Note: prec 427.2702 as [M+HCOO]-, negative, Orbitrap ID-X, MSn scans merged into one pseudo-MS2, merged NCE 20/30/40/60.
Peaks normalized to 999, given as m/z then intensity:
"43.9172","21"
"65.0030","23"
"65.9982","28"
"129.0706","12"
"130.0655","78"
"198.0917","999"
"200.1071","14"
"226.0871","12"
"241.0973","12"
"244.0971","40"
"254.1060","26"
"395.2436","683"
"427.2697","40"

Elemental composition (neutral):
C23H34N4O
Predicted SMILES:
C(=O)(NCCCN1CCN(CC)CC1)c1cc(-c2ccc(C)c(C)c2)[nH]c1C
